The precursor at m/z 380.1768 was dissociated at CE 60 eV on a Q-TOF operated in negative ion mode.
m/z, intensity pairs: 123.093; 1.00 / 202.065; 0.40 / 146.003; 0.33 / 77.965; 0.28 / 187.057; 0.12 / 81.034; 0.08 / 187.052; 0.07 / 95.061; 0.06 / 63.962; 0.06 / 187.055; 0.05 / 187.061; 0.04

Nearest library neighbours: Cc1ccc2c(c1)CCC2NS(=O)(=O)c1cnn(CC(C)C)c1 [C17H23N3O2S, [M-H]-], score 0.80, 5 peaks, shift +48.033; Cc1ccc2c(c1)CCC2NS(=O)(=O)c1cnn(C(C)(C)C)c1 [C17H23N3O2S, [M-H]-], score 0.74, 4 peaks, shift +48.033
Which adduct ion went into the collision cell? [M-H]-
Molecular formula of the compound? C17H27N5O3S
Which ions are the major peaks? 202.065 C7H12N3O2S-; 187.055 C7H11N2O2S-; 146.003 C3H4N3O2S-; 123.093 C7H11N2-; 95.061 C5H7N2-; 81.034 C5H5O-; 77.965 NO2S-; 63.962 O2S-
Anyone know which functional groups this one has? sulfonamide, imidazole, pyrazole
2D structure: CCn1cc(C2OCCCC2NS(=O)(=O)c2cn(CC(C)C)cn2)cn1
